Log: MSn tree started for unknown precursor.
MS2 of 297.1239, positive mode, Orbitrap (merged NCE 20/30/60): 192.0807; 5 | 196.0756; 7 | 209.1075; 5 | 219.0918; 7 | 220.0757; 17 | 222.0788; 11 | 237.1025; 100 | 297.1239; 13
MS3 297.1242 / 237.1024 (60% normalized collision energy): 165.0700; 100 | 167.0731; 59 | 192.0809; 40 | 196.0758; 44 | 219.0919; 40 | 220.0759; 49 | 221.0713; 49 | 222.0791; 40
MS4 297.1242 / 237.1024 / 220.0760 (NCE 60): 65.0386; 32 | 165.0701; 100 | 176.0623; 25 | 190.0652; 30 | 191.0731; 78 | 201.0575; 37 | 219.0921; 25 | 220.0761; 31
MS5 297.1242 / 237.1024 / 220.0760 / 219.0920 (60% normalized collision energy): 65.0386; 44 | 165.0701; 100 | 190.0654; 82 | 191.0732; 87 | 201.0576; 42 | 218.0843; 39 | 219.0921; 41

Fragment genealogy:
C17H17N2O3+, minus C2H4O2 gives C15H13N2O+, minus H3N gives C15H10NO+
State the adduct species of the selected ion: [M+H]+
Anyone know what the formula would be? C17H16N2O3
Inferred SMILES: Cc1c[nH]c(C=C2C(=O)Nc3ccccc32)c1CCC(=O)O
